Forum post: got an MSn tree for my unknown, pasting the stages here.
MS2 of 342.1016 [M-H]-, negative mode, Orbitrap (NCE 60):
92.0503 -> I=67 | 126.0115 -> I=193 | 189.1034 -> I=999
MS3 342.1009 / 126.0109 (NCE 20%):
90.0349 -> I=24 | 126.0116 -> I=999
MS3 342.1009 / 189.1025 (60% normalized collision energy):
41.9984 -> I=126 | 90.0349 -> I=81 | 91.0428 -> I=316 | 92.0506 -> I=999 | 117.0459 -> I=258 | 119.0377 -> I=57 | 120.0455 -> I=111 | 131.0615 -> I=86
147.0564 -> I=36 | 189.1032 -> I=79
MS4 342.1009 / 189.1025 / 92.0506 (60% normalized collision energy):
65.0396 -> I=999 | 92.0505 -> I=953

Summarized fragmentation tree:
C18H17ClN3O2-, minus C12H12N2O2 gives C6H5ClN-
C18H17ClN3O2-, minus C7H4ClNO gives C11H13N2O-, minus C5H7NO gives C6H6N-
1. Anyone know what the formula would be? C18H18ClN3O2
2. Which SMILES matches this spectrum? O=C(Nc1ccc(C(=O)N2CCCC2)cc1)Nc1cccc(Cl)c1
